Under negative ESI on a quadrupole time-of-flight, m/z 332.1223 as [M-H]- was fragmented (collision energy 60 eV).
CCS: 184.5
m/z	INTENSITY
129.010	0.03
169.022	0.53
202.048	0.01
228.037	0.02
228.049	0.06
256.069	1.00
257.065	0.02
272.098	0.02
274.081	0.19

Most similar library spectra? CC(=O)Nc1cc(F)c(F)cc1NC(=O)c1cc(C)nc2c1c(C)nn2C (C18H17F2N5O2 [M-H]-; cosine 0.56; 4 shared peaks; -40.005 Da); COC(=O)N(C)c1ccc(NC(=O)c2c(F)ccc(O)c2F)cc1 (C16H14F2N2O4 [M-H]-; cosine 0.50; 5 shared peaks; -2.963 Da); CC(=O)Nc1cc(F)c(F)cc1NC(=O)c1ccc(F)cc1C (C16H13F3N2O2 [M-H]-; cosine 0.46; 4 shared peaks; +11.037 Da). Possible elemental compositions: C12H20F5N3S (-0.7 ppm), C17H17F2N3O2 (+2.1 ppm), C10H24ClN3O7 (-2.1 ppm), C23H15N3 (+8.9 ppm); 53 CHNOPSFCl formulas within 10 ppm. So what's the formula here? C17H17F2N3O2. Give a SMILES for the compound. CC(=O)Nc1cc(F)c(F)cc1NC(=O)c1cccc(N(C)C)c1. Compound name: 3-(dimethylamino)-N-(2-acetamido-4,5-difluorophenyl)benzamide.
